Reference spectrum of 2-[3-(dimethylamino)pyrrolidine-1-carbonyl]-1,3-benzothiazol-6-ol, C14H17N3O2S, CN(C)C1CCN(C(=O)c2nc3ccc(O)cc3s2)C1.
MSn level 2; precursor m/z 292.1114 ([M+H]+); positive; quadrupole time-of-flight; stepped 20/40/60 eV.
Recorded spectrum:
mass/charge | I(rel)
177.996 | 100
292.111 | 62
247.054 | 60
150.002 | 45
264.081 | 32
113.071 | 27
152.017 | 22
122.006 | 18
122.990 | 17
106.029 | 12
Collision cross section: 166.1
